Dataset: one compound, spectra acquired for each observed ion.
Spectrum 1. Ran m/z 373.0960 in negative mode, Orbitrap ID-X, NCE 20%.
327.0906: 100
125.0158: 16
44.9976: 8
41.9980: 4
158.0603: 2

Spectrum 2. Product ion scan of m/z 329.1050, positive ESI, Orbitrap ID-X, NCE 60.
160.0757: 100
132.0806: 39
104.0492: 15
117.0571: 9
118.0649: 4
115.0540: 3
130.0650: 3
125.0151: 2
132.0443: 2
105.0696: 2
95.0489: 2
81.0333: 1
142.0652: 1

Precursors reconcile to 328.0978 from 373.0960 as [M+HCOO]-, 328.0977 from 329.1050 as [M+H]+.
Composition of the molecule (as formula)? C18H17ClN2O2. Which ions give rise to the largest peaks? from the [M+HCOO]- precursor, 327.0906 C18H16ClN2O2-, 125.0158 C7H6Cl-, 41.9980 CNO-. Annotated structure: O=C(Cc1ccc(Cl)cc1)NC1CC(=O)N(c2ccccc2)C1.
